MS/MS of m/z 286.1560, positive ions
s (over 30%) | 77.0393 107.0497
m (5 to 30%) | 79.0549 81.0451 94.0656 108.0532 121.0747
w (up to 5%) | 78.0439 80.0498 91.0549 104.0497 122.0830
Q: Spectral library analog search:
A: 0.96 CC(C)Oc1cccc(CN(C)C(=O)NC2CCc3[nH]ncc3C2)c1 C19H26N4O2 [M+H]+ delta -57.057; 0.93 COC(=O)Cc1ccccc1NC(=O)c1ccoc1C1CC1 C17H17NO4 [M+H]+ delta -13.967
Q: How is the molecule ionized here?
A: [M+H]+
Q: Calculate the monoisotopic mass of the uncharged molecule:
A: 285.1477
Q: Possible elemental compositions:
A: C16H19N3O2 (+3.5 ppm), C10H21F2N3O4 (-4.5 ppm), C11H20ClN7 (+6.5 ppm), C9H16FN9O (+8.9 ppm); 20 CHNOPSFCl formulas within 10 ppm
Q: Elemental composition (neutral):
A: C16H19N3O2
Q: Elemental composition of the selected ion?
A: C16H20N3O2+
Q: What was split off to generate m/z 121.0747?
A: C9H11NO2
Q: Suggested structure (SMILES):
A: CN(Cc1cccc(O)c1)C(=O)C1CCc2cncn2C1
Q: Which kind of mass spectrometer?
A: Bruker timsTOF Pro 2
Q: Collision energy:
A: 60 eV
Q: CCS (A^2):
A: 169.5
